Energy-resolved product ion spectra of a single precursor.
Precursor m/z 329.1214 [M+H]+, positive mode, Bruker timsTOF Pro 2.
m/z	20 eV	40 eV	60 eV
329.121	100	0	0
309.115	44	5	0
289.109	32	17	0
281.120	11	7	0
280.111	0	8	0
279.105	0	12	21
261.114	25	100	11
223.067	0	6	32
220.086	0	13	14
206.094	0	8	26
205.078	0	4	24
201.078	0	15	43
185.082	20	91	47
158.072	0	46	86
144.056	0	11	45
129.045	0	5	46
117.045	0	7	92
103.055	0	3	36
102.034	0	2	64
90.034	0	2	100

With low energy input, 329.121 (C17H15F2N4O+) is the prominent product ion; with high energy input, 90.034 (C6H4N+) is.
Formula	C17H14F2N4O
Smiles	Cc1nc(-c2cccc(NC(=O)C(F)(F)c3ccccc3)c2)n[nH]1
